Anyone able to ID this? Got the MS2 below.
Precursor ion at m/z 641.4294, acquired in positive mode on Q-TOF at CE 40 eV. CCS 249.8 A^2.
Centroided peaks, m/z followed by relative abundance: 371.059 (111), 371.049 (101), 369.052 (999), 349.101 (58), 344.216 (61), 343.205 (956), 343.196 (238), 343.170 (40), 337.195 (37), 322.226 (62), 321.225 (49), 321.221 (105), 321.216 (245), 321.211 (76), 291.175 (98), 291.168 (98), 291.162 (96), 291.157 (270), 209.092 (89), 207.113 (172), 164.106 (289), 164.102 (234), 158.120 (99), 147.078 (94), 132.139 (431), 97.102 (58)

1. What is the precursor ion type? [2M+H]+
2. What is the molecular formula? C18H28N2O3
3. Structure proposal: CC(NC(=O)NC(CCO)C(C)(C)C)C1COc2ccccc21
